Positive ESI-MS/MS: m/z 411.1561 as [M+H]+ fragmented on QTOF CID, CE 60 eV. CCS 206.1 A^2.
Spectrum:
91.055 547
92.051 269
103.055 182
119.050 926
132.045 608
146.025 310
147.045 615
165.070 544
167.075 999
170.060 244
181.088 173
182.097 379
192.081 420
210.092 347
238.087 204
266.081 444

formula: C22H22N2O6
smiles: O=C(Nc1cccc(C(=O)N2CCC(O)(C(=O)O)CC2)c1)C1Cc2ccccc2O1
